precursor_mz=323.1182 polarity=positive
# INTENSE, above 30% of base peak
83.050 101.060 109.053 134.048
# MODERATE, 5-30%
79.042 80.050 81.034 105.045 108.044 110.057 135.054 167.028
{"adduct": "[M+H]+", "neutral_mass": "322.1100", "formula": "C14H18N4O3S", "smiles": "CCOC(=O)CCC(C)Sc1nnnn1-c1ccc(O)cc1", "name": "ethyl 4-{[1-(4-hydroxyphenyl)-1H-1,2,3,4-tetrazol-5-yl]sulfanyl}pentanoate", "instrument": "Bruker timsTOF Pro 2", "collision_energy": "60 eV", "ccs": "175.9"}
